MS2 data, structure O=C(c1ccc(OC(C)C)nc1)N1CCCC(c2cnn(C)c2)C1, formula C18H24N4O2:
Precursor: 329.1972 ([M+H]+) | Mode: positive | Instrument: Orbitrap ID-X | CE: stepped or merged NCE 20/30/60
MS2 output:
WEAK: 70.0648 [C4H8N+] / 144.0444 [C9H6NO+] / 94.0649 [C6H8N+] / 284.1396 [C16H18N3O2+] / 94.0284 [C5H4NO+]
MEDIUM: 95.0601 [C5H7N2+] / 136.1120 [C9H14N+] / 149.1073 [C9H13N2+] / 329.1959 [C18H25N4O2+] / 80.0492 [C5H6N+] / 84.0805 [C5H10N+]
STRONG: 287.1505 [C15H19N4O2+] / 122.0234 [C6H4NO2+] / 166.1339 [C9H16N3+]
